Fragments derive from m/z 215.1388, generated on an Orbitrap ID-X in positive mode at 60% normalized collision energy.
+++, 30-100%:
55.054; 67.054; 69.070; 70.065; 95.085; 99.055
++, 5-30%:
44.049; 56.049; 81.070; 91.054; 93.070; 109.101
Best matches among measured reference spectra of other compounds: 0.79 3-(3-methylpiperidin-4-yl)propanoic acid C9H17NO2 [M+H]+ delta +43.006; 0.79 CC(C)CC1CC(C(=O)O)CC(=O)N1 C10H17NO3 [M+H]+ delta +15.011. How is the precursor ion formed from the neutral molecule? [M+H]+. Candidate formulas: C10H18N2O3 (-1.0 ppm). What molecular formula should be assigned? C10H18N2O3. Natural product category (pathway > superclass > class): Alkaloids; Histidine alkaloids; Imidazole alkaloids. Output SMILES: CC1NC(=O)NC1CCCCCC(=O)O. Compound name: d-Desthiobiotin. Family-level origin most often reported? Enterobacteriaceae.
